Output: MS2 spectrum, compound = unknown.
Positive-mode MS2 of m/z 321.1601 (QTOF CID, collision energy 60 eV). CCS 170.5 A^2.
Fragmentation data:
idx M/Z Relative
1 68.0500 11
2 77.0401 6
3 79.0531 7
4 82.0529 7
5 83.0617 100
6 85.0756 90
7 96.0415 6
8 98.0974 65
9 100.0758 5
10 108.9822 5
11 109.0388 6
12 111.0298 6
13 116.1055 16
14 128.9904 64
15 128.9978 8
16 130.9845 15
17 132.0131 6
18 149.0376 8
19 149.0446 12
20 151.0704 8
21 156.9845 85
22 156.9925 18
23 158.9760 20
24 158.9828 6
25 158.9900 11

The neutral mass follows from [M+H]+ as 321.1601 - 1.0073 = 320.1528 Da.
The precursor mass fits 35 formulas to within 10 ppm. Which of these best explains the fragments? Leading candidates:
C12H22ClFN6O +0.2 ppm, 49%
C11H22FN6O2P +0.7 ppm, 47%
C12H24N4O4S +3.1 ppm, 52%
C13H25FN4S2 +7.4 ppm, 48%
C17H24N2O2S -9.5 ppm, 52%
The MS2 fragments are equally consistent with C12H24N4O4S and with C17H24N2O2S; C12H24N4O4S is the formula (+3.1 ppm, RDBE 3).
Identify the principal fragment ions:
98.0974 C6H12N+, loss of C6H13N3O4S
85.0756 C4H9N2+, loss of C8H16N2O4S
83.0617 C4H7N2+, loss of C8H18N2O4S
82.0529 C4H6N2+, loss of C8H19N2O4S
68.0500 C4H6N+, loss of C8H19N3O4S
Pieces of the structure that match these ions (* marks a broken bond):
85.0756 *N1CCN(*)CC1
83.0617 *N1CCN(*)CC1
82.0529 *N1CCN(*)CC1
Formula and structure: C12H24N4O4S; CNC(=O)N1CCN(S(=O)(=O)N2CC(C)OC(C)C2)CC1
